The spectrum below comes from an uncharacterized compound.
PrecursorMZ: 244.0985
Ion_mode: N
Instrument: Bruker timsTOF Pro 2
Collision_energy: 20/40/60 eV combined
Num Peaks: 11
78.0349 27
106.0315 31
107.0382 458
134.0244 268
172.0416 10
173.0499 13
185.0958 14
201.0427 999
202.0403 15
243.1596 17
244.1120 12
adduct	[M-H]-
formula	C14H15NO3
smiles	CC(C)Oc1ccc(NC(=O)c2ccoc2)cc1
